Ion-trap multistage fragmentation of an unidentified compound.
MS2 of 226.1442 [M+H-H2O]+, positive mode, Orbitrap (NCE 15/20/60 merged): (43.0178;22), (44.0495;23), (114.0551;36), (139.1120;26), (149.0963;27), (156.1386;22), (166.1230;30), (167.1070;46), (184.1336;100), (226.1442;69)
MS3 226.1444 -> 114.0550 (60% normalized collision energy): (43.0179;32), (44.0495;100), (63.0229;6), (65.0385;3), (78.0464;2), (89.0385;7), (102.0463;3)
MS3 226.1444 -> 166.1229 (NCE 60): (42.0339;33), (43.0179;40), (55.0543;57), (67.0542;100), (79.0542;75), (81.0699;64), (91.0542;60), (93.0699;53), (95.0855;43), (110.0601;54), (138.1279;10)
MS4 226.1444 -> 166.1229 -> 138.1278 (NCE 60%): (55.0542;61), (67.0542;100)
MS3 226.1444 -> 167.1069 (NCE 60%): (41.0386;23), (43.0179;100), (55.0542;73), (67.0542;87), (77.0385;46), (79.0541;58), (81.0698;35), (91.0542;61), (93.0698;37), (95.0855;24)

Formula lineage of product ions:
C12H20NO3+ -(C7H12O)-> C5H8NO2+
C12H20NO3+ -(C2H4O2)-> C10H16NO+ -(CO)-> C9H16N+
C12H20NO3+ -(C2H5NO)-> C10H15O2+
formula	C12H21NO4
class	Fatty acids and conjugates
smiles	CC(=O)NC(C)C(=O)CCCCC(C)C(=O)O
